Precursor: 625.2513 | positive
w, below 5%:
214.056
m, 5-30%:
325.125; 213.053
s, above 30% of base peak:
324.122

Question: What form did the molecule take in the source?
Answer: [2M+Na]+
Question: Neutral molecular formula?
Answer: C17H19NO4
Question: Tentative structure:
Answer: O=C(O)C1CCCCN1C(=O)CCc1cc2ccccc2o1
Question: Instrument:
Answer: Bruker timsTOF Pro 2
Question: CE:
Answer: stepped 20/40/60 eV
Question: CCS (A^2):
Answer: 229.6
